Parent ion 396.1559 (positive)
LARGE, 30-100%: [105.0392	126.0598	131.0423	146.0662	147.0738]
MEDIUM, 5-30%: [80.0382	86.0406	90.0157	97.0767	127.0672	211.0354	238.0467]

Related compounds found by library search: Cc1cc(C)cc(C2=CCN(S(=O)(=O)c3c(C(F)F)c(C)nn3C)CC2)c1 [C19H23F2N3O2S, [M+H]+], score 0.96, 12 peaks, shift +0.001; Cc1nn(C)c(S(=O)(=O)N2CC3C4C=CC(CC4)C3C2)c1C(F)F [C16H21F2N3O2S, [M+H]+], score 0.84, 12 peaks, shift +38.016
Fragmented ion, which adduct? [M+H]+
Monoisotopic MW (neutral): 395.1479
Predicted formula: C19H23F2N3O2S
Fragment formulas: 147.0738 C6H9F2N2+; 131.0423 C5H5F2N2+; 97.0767 C5H9N2+
Top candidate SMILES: CCc1ccc(C2=CCN(S(=O)(=O)c3c(C(F)F)c(C)nn3C)CC2)cc1
Which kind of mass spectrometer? Bruker timsTOF Pro 2
CE: 60 eV
CCS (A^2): 189.5
